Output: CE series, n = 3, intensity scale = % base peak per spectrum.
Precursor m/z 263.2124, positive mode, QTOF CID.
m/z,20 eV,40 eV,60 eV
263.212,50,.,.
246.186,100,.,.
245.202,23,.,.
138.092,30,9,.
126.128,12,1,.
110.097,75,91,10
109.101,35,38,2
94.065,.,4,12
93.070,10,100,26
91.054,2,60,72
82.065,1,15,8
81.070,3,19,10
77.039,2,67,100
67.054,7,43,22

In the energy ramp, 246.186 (C16H24NO+) starts as the base peak and 77.039 (C6H5+) ends as it.
Which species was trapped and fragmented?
[M+H]+
Can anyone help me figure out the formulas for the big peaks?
246.186 C16H24NO+, 245.202 C16H25N2+, 138.092 C8H12NO+, 126.128 C8H16N+, 110.097 C7H12N+, 109.101 C8H13+, 94.065 C6H8N+, 93.070 C7H9+
Assigned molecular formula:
C16H26N2O
Top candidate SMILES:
NC1(C(=O)NC2CC3CCCCC32)CC2(CCC2)C1
